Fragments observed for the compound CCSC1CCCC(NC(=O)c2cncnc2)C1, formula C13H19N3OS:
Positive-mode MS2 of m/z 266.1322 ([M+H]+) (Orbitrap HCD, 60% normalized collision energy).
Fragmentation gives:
54.0340 10
69.0449 9
79.0293 10
79.0544 45
81.0449 21
81.0701 100
96.0811 18
97.0399 34
107.0244 61
109.0401 10
124.0511 20
